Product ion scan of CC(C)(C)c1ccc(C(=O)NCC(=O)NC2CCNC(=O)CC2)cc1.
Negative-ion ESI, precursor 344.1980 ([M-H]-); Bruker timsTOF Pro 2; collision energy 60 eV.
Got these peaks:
156.082 100
188.107 32
82.030 30
172.112 29
133.102 29
127.087 16
157.089 13
96.044 11
216.104 10
108.044 8
84.046 7
176.109 6
125.072 4
200.074 4
210.091 3
301.145 3
149.073 3
190.123 3
